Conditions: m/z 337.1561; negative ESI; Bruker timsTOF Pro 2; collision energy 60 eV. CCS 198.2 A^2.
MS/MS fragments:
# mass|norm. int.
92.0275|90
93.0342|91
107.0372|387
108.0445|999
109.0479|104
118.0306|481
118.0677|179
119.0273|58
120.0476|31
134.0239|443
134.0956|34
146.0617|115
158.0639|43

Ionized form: [M-H]-. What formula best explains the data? C20H22N2O3. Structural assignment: CC(C)c1cccc(N2CC(C(=O)Nc3ccccc3O)CC2=O)c1.
